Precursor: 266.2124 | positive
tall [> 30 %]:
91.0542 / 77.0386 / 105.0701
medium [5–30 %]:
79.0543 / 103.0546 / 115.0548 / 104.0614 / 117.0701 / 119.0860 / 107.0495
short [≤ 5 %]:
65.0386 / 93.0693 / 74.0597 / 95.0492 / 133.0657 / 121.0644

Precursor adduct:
[M+H]+
Neutral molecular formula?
C16H27NO2
List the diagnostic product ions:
91.0542 = benzyl/tropylium, 77.0386 = phenyl
Proposed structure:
CC(C)c1ccc(OCC(O)CNC(C)(C)C)cc1
Instrument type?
Bruker timsTOF Pro 2
CE:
60 eV
Collision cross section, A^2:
171.8
